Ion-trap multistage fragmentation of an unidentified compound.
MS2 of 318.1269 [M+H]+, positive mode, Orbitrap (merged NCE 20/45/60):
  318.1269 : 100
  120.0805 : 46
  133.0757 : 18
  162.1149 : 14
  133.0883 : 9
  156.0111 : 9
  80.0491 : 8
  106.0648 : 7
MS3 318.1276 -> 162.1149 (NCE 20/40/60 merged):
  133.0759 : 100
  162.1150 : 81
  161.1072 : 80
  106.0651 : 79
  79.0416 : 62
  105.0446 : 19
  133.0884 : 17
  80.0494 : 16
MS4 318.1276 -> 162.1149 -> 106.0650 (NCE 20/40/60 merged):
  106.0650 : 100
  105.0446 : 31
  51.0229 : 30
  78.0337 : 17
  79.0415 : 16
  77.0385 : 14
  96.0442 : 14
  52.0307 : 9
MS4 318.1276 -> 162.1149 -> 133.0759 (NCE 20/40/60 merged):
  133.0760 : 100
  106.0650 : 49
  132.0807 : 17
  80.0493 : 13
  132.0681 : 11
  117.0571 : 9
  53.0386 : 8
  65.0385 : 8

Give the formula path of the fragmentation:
C16H20N3O2S+ -(C6H6NO2S)-> C10H14N2+ -(C3H6N)-> C7H8N+
C16H20N3O2S+ -(C6H6NO2S)-> C10H14N2+ -(C2H5)-> C8H9N2+
Elemental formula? C16H19N3O2S. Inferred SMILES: Nc1ccc(S(=O)(=O)N2CCCCC2c2cccnc2)cc1.
